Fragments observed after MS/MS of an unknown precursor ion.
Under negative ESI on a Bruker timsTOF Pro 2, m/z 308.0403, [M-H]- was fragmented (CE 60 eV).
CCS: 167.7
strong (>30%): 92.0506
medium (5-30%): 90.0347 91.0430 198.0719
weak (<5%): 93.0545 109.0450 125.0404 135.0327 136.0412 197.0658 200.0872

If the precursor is [M-H]-, then M = 308.0403 + 1.0073 = 309.0476 Da.
Taking C14H12FNO4S from the 61 candidates at 10 ppm (+1.5 ppm error, RDBE 9).
Can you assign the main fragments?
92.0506 C6H6N-, loss of C8H5FO4S
91.0430 C6H5N-, loss of C8H6FO4S
90.0347 C6H4N-, loss of C8H7FO4S
Substructures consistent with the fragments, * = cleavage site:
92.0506 *Nc1ccc(*)cc1
91.0430 *Nc1ccc(*)cc1
90.0347 *Nc1ccc(*)cc1
All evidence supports C14H12FNO4S with the connectivity Cc1ccc(S(=O)(=O)Nc2ccc(C(=O)O)cc2)cc1F.
